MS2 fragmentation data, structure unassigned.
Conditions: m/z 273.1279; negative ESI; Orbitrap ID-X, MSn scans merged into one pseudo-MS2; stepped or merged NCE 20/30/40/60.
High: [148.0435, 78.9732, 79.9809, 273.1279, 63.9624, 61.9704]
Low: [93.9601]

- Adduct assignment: [M-H]-
- Exact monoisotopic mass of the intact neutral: 274.1351
- Calculated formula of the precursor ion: C12H21N2O3S-
- Give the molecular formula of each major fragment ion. 148.0435 C5H10NO2S-, 79.9809 H2NO2S-, 78.9732 HNO2S-, 63.9624 O2S-, 61.9704 NOS-
- Which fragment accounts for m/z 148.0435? C5H10NO2S-
- Precursor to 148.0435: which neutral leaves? C7H11NO
- Identify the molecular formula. C12H22N2O3S
- RDB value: 3
- What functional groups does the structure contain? sulfonamide; urea
- Compound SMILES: O=C(NCC1CCCC1)NS(=O)(=O)C1CCCC1
